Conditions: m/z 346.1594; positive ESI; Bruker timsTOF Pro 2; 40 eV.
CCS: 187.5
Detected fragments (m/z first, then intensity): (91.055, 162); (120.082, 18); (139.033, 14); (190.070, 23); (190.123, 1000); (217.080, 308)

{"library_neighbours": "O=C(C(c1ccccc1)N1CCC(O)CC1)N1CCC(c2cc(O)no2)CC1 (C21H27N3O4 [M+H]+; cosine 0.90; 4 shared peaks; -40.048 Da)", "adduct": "[M+H]+", "candidate_formulas": "C10H25ClFN7OS (+2.1 ppm), C18H23N3O2S (+3.0 ppm), C20H21F2NO2 (-5.5 ppm), C15H19N7O3 (-8.2 ppm), C17H22F3NO3 (-8.9 ppm); 58 CHNOPSFCl formulas within 10 ppm", "formula": "C18H23N3O2S", "rdbe": "9", "smiles": "C(C)c1cnc(NC(=O)C(c2ccccc2)N2CCC(O)CC2)s1"}
